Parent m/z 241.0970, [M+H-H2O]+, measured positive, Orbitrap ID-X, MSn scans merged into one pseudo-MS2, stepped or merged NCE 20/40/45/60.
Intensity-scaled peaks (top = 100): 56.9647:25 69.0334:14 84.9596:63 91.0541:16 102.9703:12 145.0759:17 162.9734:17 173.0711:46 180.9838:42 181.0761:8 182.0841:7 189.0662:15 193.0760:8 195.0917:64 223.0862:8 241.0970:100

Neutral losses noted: H2O (water) to 223.0862; CH2O2 (formic acid (or H2O + CO)) to 195.0917. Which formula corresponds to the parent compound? C14H14N2O3. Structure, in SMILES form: O=C(O)C1CCOC1c1nccn1-c1ccccc1.
